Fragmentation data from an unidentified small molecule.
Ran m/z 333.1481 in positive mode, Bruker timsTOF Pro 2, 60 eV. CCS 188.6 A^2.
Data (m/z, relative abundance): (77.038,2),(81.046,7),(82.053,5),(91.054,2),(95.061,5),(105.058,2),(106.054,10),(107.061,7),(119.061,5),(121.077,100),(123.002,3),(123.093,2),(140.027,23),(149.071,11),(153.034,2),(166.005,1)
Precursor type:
[M+H]+
Best-fit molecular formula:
C17H21ClN4O
Which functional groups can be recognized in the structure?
amide; tertiary amine; benzene ring; imidazole; aryl chloride
Name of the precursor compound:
N-{3-chloro-4-[(dimethylamino)methyl]phenyl}-5H,6H,7H,8H-imidazo[1,2-a]pyridine-6-carboxamide
Output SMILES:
c1(Cl)cc(NC(=O)C2CCc3nccn3C2)ccc1CN(C)C
